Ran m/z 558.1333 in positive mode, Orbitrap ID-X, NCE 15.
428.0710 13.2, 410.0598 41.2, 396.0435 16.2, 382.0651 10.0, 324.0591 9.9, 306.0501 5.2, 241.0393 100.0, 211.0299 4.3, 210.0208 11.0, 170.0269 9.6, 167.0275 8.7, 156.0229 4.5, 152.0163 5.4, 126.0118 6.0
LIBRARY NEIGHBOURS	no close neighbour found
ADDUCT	[M+H]+
FORMULA	C21H27N5O9S2
FRAGMENTS	410.0598 C15H16N5O5S2+, 396.0435 C14H14N5O5S2+, 241.0393 C8H9N4O3S+
CLASS	Lactams / Beta lactams
GROUPS	ester; amide; lactam; methoxy; thioether; thiazole
SMILES	COCC1=C(C(=O)OC(C)OC(=O)OC(C)C)N2C(=O)C(NC(=O)C(=NOC)c3csc(N)n3)C2SC1
NAME	cefpodoxime proxetil
